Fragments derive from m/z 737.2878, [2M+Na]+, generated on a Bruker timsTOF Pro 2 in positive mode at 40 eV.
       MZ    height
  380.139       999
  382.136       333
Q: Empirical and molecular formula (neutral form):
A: C21H24ClNO2
